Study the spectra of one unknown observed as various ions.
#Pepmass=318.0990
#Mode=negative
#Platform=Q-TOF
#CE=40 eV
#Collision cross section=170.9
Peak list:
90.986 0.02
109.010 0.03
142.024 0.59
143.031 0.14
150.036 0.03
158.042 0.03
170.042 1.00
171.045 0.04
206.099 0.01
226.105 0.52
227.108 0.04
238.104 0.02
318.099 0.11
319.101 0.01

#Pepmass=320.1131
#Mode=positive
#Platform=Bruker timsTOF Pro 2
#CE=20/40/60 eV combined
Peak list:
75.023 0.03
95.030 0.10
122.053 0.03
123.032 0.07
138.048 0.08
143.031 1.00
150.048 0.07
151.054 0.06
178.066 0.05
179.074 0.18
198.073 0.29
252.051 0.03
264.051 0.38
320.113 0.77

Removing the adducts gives 319.1063 from 318.0990 as [M-H]-; 319.1058 from 320.1131 as [M+H]+.
Formula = C14H19F2NO3S
Fragments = from the [M+H]+ precursor, 264.051 C10H12F2NO3S+, 198.073 C10H10F2NO+, 143.031 C7H5F2O+, 138.048 C8H7FO+, 95.030 C6H4F+
Smiles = CC1(C)CCN(Cc2c(F)ccc(O)c2F)CCS1(=O)=O
